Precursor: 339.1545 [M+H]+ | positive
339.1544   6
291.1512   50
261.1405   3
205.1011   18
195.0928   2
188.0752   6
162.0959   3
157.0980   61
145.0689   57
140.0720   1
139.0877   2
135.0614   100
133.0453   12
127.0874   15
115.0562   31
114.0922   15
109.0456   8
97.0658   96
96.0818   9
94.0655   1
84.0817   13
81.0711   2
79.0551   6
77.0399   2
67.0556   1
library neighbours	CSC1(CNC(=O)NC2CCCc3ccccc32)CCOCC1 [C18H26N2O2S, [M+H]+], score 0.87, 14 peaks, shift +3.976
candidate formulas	C11H23ClN6O4 (+0.9 ppm), C17H23FN2O2S (+2.4 ppm), C12H26N4O3S2 (+7.7 ppm), C16H31ClOS2 (-9.6 ppm); 53 CHNOPSFCl formulas within 10 ppm
formula	C17H23FN2O2S
fragments	157.0980 C7H13N2O2+; 135.0614 C9H8F+; 97.0658 C6H9O+
groups	urea, thioether, benzene ring, aryl fluoride
smiles	CSC1(CNC(=O)NC2CCc3ccc(F)cc32)CCOCC1
name	3-(6-fluoro-2,3-dihydro-1H-inden-1-yl)-1-{[4-(methylsulfanyl)oxan-4-yl]methyl}urea
instrument	Bruker timsTOF Pro 2
collision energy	20/40/60 eV combined
ccs	251.9
